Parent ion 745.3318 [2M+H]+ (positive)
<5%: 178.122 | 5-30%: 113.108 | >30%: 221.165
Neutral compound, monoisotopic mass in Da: 372.1620. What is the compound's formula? C19H24N4O2S. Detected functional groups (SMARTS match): amide, tertiary amine, piperazine, thiophene. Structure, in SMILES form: CC(c1nc(-c2cccs2)no1)N1CCN(C(=O)CC2C=CCC2)CC1. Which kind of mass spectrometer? Bruker timsTOF Pro 2. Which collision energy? 60 eV. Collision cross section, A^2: 266.4.
